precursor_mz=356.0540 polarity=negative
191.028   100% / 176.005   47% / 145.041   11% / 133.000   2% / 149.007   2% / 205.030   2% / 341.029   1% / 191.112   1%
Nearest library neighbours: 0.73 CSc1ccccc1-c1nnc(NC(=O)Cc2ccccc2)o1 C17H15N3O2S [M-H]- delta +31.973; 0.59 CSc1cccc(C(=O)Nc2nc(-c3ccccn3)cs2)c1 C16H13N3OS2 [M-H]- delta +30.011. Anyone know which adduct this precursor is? [M-H]-. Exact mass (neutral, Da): 357.0606. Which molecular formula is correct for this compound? C17H15N3O2S2. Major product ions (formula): 191.028 C9H7N2OS-; 176.005 C8H4N2OS-. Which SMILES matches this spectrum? c1ccc(OC)cc1-c1nsc(NC(=O)c2ccccc2SC)n1. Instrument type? Bruker timsTOF Pro 2. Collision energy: 40 eV. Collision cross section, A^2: 188.9.
